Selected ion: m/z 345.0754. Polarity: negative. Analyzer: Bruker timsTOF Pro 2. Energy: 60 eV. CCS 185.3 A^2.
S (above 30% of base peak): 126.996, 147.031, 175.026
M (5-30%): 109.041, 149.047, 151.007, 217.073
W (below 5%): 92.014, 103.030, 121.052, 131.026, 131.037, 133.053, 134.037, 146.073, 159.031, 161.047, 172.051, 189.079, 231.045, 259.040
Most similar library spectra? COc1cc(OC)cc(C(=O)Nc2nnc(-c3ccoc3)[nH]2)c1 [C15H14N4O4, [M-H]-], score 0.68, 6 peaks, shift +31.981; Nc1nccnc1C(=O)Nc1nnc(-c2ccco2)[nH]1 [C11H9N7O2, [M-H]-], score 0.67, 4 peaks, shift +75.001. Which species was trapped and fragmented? [M-H]-. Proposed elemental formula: C16H15ClN4O3. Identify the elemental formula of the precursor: C16H14ClN4O3-. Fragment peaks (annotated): 175.026 C7H3N4O2-, 147.031 C6H3N4O-, 126.996 C6H4ClO-. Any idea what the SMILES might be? CC(C)(Oc1ccc(Cl)cc1)C(=O)Nc1nnc(-c2ccoc2)[nH]1.
